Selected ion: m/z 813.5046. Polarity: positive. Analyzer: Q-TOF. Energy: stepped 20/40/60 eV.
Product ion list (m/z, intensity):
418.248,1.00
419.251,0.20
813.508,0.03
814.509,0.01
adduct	[2M+Na]+
formula	C24H33N3O2
